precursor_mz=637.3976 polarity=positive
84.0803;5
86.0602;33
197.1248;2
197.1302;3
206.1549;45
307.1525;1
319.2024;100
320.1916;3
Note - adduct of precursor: [2M+H]+
Chemical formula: C18H26N2O3
The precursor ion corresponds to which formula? C36H53N4O6+
Is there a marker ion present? 84.0803 = tetrahydropyridinium (piperidine type)
Which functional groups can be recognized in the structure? amide, secondary amine, benzene ring, piperidine, morpholine
Which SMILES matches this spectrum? Cc1cccc(C)c1OC1CCN(C(=O)C2COCCN2)CC1
Instrument: Bruker timsTOF Pro 2
Which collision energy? 40 eV
Collision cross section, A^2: 254.2
